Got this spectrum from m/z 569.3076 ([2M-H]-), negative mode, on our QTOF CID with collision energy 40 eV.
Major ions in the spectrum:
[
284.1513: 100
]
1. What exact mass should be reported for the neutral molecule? 285.1576
2. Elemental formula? C14H23NO5
